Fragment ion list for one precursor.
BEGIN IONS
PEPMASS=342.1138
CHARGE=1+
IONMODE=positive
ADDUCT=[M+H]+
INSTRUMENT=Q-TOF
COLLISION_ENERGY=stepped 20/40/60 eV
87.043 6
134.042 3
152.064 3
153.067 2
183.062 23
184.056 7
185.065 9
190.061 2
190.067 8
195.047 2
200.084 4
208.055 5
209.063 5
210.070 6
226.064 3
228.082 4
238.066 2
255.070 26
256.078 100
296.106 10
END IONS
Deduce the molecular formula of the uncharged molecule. C19H16FNO4
Annotated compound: 2-{[5-(3-cyano-5-fluorophenyl)-2,3-dihydro-1-benzofuran-6-yl]oxy}-2-methylpropanoic acid
Proposed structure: CC(C)(Oc1cc2c(cc1-c1cc(F)cc(C#N)c1)CCO2)C(=O)O
